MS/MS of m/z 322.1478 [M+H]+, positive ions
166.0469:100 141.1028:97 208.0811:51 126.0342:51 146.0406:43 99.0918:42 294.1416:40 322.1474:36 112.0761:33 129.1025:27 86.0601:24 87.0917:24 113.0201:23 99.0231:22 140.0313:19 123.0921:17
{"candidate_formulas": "C15H17F2N5O (+1.3 ppm), C9H20ClN9O2 (-7.2 ppm), C11H23ClF3N3O2 (-8.0 ppm), C12H21F2N5OS (-9.2 ppm), C15H22F3NOS (+9.7 ppm); 33 CHNOPSFCl formulas within 10 ppm", "formula": "C15H17F2N5O", "smiles": "CC(=O)N1CCN(Cc2cn(-c3cc(F)ccc3F)nn2)CC1", "instrument": "Bruker timsTOF Pro 2", "collision_energy": "20/40/60 eV combined", "ccs": "178.0"}
